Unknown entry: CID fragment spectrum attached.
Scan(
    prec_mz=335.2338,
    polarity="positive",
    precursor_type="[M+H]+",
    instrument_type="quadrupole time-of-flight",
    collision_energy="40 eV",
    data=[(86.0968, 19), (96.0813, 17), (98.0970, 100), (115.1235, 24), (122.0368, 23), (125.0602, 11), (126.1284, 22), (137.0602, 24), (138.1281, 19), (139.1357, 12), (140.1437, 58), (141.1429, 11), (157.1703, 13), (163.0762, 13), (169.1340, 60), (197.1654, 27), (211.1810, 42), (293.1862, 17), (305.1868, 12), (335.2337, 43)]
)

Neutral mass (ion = [M+H]+): 335.2338 - 1.0073 = 334.2265 Da.
16 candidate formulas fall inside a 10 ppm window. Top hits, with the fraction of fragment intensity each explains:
C12H30N8OS +0.6 ppm, 98%
C19H30N2O3 +2.6 ppm, 98%
C14H31ClN6O +5.2 ppm, 96%
C13H31N6O2P +5.7 ppm, 91%
Result: C19H30N2O3 (+2.6 ppm, RDBE 6). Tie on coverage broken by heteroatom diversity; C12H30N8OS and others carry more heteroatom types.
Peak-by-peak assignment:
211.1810 C12H23N2O+, loss of C7H8O2
197.1654 C11H21N2O+, loss of C8H10O2
169.1340 C9H17N2O+, loss of C10H14O2
140.1437 C9H18N+, loss of C10H13NO3
137.0602 C8H9O2+, loss of C11H22N2O
115.1235 C6H15N2+, loss of C13H16O3
98.0970 C6H12N+, loss of C13H19NO3
Assign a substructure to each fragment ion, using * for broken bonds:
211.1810 *CCC(=O)NCC1CCCN(C(C)C)C1
197.1654 *CC(=O)NCC1CCCN(C(C)C)C1
140.1437 *CC1CCCN(C(C)C)C1
137.0602 *COc1ccccc1OC
Best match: COc1ccccc1OCCC(=O)NCC1CCCN(C(C)C)C1 [C19H30N2O3]
